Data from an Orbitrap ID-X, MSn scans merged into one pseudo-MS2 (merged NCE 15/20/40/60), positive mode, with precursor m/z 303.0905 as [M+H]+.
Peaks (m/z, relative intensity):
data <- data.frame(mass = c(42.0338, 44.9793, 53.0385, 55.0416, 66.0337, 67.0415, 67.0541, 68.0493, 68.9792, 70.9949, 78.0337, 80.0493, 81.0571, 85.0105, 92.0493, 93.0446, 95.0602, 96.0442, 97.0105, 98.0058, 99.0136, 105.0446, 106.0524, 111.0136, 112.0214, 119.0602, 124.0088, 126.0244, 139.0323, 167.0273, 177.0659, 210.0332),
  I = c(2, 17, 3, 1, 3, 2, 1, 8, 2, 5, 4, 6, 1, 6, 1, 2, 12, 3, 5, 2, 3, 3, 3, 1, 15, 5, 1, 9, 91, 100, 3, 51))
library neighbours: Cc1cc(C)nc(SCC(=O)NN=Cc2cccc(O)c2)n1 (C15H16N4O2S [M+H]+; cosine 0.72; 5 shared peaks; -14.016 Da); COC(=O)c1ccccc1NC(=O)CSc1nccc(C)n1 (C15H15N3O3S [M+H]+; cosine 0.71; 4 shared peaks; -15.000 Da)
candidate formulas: C11H18ClF3N2S (+0.3 ppm), C14H14N4O2S (-1.7 ppm), C9H17F3N4S2 (-4.8 ppm); 24 CHNOPSFCl formulas within 5 ppm
formula: C14H14N4O2S
smiles: Cc1ccc(SCC(=O)NC(=O)Nc2ccccc2)nn1
name: N-{[(6-methyl-3-pyridazinyl)sulfanyl]acetyl}-N'-phenylurea
